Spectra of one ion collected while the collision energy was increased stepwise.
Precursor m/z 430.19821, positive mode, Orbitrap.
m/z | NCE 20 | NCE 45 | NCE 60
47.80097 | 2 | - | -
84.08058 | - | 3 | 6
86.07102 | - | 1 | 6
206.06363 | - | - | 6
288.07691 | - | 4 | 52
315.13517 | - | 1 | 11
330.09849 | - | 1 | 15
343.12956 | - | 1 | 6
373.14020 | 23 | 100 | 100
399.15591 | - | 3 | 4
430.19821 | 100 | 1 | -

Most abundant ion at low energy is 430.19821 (C23H24N7O2+); at high energy it is 373.14020 (C20H17N6O2+).
ADDUCT	[M+H]+
FORMULA	C23H23N7O2
NAME	N-(2H-1,3-benzodioxol-5-yl)-6-(4-methylpiperazin-1-yl)-1-phenyl-1H-pyrazolo[3,4-d]pyrimidin-4-amine
SMILES	CN1CCN(c2nc(Nc3ccc4c(c3)OCO4)c3cnn(-c4ccccc4)c3n2)CC1
